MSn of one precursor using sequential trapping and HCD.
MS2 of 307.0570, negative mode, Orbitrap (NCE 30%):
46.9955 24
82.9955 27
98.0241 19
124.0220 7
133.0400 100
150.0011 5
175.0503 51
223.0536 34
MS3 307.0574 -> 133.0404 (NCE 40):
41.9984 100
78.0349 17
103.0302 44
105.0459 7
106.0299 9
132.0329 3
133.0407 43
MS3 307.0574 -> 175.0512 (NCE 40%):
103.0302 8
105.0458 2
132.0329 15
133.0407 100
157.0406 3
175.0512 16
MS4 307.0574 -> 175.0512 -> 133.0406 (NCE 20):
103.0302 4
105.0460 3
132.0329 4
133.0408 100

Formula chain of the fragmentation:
C14H15N2O2S2- -(C7H10OS2)-> C7H5N2O-
C14H15N2O2S2- -(C5H8S2)-> C9H7N2O2- -(C2H2O)-> C7H5N2O-
In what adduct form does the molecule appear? [M-H]-. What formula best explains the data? C14H16N2O2S2. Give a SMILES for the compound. CSc1ncccc1C(=O)NCC(C)(O)c1cccs1.
